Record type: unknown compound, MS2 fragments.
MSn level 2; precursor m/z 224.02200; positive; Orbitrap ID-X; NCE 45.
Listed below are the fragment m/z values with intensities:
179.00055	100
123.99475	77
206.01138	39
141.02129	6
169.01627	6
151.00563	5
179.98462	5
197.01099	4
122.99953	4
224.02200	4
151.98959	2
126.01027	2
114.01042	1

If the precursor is [M+H]+, then M = 224.02200 - 1.0073 = 223.0147 Da.
7 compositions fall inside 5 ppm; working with C9H6ClN3O2 (-0.6 ppm; RDBE 8).
Proposed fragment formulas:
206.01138 C9H5ClN3O+, loss of water (H2O)
122.99953 C7H4Cl+, loss of C2H3N3O2
Substructure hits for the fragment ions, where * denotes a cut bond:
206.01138 *C(=O)c1cc(Cl)ccc1-n1cncn1
The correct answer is 5-CHLORO-2-(1H-1,2,4-TRIAZOL-1-YL)BENZOIC ACID, C9H6ClN3O2, SMILES O=C(O)c1cc(Cl)ccc1-n1cncn1.
